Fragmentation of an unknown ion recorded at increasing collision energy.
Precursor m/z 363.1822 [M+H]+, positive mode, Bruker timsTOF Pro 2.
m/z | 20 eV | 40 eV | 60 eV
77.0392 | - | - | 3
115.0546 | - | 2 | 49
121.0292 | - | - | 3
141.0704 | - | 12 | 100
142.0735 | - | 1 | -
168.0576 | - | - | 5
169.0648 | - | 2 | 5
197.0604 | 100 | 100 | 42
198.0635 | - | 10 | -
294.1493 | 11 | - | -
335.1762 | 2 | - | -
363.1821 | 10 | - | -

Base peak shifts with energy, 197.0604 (C13H9O2+) first, then 141.0704 (C11H9+) at the top of the ramp.
Which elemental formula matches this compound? C21H22N4O2. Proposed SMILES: O=C(c1ccc(Oc2ccccc2)cc1)N1CCCC(Cn2ccnn2)C1.
